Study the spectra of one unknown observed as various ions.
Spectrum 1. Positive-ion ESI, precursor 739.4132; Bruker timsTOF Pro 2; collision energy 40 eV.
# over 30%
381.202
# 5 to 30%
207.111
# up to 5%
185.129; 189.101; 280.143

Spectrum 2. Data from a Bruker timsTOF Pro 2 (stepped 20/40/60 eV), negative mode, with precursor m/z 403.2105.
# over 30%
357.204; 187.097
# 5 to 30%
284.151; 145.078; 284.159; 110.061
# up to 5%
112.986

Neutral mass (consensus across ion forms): 358.2120 from 739.4132 as [2M+Na]+, 358.2123 from 403.2105 as [M+HCOO]-
{"formula": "C18H26N6O2", "fragments": "from the [2M+Na]+ precursor, 381.202 C18H26N6NaO2+; 207.111 C9H16N2NaO2+", "name": "2-(1-{[1-(2,6-dimethylphenyl)-1H-1,2,3,4-tetrazol-5-yl]methyl}-3-hydroxypiperidin-3-yl)-N-methylacetamide", "smiles": "n1nnn(-c2c(C)cccc2C)c1CN1CCCC(O)(CC(=O)NC)C1"}
